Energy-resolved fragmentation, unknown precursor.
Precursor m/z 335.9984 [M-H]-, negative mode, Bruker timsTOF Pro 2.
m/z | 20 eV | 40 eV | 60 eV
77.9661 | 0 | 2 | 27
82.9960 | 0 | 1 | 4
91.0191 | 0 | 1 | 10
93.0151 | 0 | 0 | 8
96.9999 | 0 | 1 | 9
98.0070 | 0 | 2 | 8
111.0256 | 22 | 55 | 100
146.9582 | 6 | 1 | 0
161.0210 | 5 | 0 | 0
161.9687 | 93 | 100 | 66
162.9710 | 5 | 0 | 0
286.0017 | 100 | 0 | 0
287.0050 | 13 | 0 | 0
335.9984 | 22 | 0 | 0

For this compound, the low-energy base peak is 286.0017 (C11H9FNO3S2-) and the high-energy base peak is 111.0256 (C6H4FO-).
Fragments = 286.0017 C11H9FNO3S2-; 161.9687 C4H4NO2S2-; 111.0256 C6H4FO-; 77.9661 NO2S-
Formula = C12H10F3NO3S2
Smiles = O=S(=O)(NCc1c(F)cccc1OC(F)F)c1ccsc1
